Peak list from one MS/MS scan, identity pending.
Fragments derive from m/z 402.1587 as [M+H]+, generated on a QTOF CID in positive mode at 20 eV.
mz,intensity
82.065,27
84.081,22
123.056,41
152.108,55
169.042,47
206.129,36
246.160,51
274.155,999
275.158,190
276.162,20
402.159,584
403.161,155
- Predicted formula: C21H24ClN3O3
- In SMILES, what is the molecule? CC(C)(Oc1ccc(Cl)cc1)C(=O)N1CCC(NC(=O)c2ccncc2)CC1
